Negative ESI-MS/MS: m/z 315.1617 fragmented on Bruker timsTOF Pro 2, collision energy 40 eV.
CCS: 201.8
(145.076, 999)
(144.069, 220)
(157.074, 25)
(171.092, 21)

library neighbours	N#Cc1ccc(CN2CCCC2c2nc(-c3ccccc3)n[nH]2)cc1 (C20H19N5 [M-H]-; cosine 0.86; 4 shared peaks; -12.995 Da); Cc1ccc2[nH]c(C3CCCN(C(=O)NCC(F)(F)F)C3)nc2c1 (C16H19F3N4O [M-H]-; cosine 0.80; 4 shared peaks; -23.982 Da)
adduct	[M-H]-
neutral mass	316.1688
candidate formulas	C20H20N4 (+0.6 ppm), C9H25FN6O3S (-1.0 ppm), C16H25FO5 (+1.2 ppm); 26 CHNOPSFCl formulas within 10 ppm
formula	C20H20N4
precursor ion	C20H19N4-
smiles	Cc1ccc2[nH]c(C3CCCN3Cc3ccc(C#N)cc3)nc2c1
